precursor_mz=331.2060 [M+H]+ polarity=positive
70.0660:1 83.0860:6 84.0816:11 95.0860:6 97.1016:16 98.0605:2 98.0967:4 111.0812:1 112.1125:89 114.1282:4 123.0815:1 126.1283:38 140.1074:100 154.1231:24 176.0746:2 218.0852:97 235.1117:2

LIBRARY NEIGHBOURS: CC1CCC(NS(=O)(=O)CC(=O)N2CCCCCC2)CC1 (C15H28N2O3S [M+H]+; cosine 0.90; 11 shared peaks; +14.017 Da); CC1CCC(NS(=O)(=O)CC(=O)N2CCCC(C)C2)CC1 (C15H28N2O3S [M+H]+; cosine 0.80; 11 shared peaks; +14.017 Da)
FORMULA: C16H30N2O3S
PRECURSOR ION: C16H31N2O3S+
NAME: 2-(4-methylazepan-1-yl)-N-(4-methylcyclohexyl)-2-oxoethane-1-sulfonamide
SMILES: CC1CCC(NS(=O)(=O)CC(=O)N2CCCC(C)CC2)CC1
INSTRUMENT: Bruker timsTOF Pro 2
COLLISION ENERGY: 40 eV
CCS: 182.3
